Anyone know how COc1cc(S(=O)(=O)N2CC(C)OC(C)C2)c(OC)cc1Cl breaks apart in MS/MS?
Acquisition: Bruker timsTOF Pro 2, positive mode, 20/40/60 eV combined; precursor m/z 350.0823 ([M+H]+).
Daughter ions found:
70.066 (25, C4H8N+), 77.039 (57, C6H5+), 98.097 (91, C6H12N+), 108.058 (53), 111.000 (36, C6H4Cl+), 114.092 (28, C6H12NO+), 115.099 (38, C6H13NO+), 124.053 (22), 125.987 (39), 141.011 (35, C7H6ClO+), 143.026 (36, C7H8ClO+), 159.022 (23, C7H8ClO2+), 171.021 (52, C8H8ClO2+), 187.016 (29), 218.988 (32, C8H8ClO3S+), 234.983 (43, C8H8ClO4S+), 350.082 (100, C14H21ClNO5S+)
Ion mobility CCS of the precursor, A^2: 175.4
